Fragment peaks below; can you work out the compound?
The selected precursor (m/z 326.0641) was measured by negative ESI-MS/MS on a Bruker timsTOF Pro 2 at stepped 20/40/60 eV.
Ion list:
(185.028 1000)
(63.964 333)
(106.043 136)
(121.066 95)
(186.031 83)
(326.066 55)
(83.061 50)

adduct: [M-H]-
formula: C13H17N3O3S2
smiles: CCCNc1nnc(S(=O)(=O)Cc2cccc(OC)c2)s1
name: 5-[(3-methoxyphenyl)methanesulfonyl]-N-propyl-1,3,4-thiadiazol-2-amine
